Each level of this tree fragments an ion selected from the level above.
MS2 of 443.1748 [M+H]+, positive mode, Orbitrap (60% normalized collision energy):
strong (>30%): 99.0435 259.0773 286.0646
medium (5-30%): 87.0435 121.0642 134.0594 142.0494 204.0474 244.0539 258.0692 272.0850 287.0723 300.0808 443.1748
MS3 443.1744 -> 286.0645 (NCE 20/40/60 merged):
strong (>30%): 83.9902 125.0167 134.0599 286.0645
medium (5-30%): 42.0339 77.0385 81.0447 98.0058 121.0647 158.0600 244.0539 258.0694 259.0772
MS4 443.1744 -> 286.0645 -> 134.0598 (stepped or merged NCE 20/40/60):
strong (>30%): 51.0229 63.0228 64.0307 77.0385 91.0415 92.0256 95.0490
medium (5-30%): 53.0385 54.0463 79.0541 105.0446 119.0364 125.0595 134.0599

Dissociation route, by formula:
C22H27N4O4S+ -(C8H15NO2)-> C14H12N3O2S+ -(C6H4N2OS)-> C8H8NO+
Top-ranked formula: C22H26N4O4S. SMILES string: COc1ccc(-n2c(N(C)C)nc3cc(C(=O)N4CCC5(CC4)OCCO5)sc32)cc1.
